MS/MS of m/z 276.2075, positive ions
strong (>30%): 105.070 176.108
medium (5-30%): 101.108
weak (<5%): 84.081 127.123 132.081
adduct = [M+H]+
formula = C16H25N3O
smiles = Cc1ccccc1CC(=O)NCCN1CCN(C)CC1
instrument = Bruker timsTOF Pro 2
collision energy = 40 eV
ccs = 168.1
